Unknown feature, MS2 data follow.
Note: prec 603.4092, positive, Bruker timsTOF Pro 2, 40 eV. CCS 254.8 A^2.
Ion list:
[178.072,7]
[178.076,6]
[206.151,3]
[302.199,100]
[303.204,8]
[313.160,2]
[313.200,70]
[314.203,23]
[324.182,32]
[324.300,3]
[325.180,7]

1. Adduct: [2M+Na]+
2. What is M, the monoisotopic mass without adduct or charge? 290.2107
3. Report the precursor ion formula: C32H52N8NaO2+
4. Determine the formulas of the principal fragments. 313.200 C16H26N4NaO+
5. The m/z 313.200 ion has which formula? C16H26N4NaO+
6. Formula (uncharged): C16H26N4O
7. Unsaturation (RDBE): 6
8. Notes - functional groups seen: urea; pyrazole
9. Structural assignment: c1(NC(=O)N2CC3(CCC3)C2C(C)C)cnn(CCC)c1
